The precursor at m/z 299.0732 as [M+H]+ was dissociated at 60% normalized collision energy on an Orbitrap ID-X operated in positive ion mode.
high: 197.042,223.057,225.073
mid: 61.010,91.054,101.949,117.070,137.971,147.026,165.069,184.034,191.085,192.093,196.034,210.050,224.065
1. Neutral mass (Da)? 298.0664
2. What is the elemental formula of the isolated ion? C17H15O3S+
3. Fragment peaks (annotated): 225.073 C15H13S+; 223.057 C15H11S+; 197.042 C13H9S+
4. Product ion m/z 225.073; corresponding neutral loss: C2H2O3
5. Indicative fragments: 91.054 = benzyl/tropylium
6. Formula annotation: C17H14O3S
7. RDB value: 11
8. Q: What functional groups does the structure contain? carboxylic acid, ketone, benzene ring
9. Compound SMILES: CC(C(=O)O)c1ccc2c(c1)CC(=O)c1ccccc1S2
10. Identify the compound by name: zaltoprofen
